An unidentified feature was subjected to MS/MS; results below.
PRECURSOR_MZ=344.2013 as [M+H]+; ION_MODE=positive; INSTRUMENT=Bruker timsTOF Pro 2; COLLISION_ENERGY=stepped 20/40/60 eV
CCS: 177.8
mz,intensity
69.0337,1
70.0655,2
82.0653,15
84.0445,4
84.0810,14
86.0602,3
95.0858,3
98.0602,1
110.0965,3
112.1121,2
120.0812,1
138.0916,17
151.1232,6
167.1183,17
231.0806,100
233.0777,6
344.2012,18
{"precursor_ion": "C16H30N3O3S+", "fragments": "231.0806 C9H15N2O3S+; 167.1183 C9H15N2O+; 138.0916 C8H12NO+", "formula": "C16H29N3O3S", "rdbe": "4", "groups": "lactam; sulfonamide; piperidine", "smiles": "CC1CC(C)CN(S(=O)(=O)N2CCCC(N3CCCC3=O)C2)C1"}
